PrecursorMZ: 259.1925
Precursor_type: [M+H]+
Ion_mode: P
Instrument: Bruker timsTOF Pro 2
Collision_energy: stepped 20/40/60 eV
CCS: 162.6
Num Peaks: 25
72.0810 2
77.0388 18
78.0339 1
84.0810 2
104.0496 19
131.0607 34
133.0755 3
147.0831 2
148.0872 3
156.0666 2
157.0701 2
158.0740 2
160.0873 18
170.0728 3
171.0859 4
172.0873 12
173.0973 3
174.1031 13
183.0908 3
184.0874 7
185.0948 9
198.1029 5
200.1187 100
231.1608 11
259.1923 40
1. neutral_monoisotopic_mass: 258.1844
2. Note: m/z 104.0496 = C7H6N+
3. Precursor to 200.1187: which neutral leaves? C3H9N
4. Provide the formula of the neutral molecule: C15H22N4
5. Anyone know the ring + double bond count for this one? 7
6. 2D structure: CCN(C)C1CCN(c2cc(C)nc(C)c2C#N)C1
